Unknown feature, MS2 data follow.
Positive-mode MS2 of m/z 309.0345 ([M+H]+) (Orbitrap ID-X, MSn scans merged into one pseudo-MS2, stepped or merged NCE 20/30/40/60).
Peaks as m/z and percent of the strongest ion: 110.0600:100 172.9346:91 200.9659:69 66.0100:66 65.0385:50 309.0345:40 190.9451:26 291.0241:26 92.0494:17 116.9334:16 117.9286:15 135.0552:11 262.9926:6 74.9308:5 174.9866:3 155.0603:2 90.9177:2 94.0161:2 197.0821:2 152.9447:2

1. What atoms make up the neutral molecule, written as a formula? C12H13BrN4O
2. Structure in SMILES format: C(NC(=O)c1c(Br)cnn1CC)c1ccccn1
